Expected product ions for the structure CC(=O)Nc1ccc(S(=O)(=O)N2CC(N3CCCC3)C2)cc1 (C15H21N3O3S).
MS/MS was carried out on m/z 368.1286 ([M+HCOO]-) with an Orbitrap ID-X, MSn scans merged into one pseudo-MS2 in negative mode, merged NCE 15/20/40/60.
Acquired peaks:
strong (>30%): 133.053 149.048 322.123
medium (5-30%): 41.998 92.051 134.025 197.015 225.034
